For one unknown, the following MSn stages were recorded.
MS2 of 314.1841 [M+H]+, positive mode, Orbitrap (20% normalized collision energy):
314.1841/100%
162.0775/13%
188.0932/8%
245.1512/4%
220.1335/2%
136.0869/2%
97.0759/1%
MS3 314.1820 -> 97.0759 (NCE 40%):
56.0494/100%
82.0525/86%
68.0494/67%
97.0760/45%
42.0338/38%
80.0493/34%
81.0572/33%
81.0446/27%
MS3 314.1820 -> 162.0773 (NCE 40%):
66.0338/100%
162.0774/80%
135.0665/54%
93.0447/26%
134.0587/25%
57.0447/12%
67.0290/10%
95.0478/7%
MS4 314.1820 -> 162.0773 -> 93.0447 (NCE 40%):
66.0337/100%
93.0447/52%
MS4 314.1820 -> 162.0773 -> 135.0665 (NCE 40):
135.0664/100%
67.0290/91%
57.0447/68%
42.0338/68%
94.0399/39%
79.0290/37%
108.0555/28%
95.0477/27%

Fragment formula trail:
C14H20N9+ -(C9H11N7)-> C5H9N2+
C14H20N9+ -(C7H12N4)-> C7H8N5+ -(CHN)-> C6H7N4+
Formula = C14H19N9
Smiles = C1C(N(C)CCn2ccnn2)CN1c1ccc2nnc(C)n2n1
